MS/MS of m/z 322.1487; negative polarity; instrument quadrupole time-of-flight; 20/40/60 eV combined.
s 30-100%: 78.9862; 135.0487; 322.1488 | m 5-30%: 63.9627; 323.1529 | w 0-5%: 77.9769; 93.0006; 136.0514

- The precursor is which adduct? [M-H]-
- Uncharged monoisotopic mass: 323.1555
- Precursor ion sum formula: C17H24NO3S-
- m/z 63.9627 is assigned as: O2S-
- Neutral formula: C17H25NO3S
- Substructures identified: amide, benzene ring
- Structure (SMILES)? CC(C)CS(=O)(=O)CC(=O)NC1CCCCc2ccccc21
